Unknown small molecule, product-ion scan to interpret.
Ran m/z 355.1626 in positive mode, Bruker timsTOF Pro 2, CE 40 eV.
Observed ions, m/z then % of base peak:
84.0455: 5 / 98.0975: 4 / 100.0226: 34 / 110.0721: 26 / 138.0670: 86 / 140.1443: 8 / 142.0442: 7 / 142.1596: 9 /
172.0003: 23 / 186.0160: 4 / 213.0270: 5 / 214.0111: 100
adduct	[M+H]+
formula	C16H26N4OS2
smiles	CC(C)N(C(=O)CSc1nnc(NC2CC2)s1)C1CCCCC1
name	N-cyclohexyl-2-{[5-(cyclopropylamino)-1,3,4-thiadiazol-2-yl]sulfanyl}-N-(propan-2-yl)acetamide
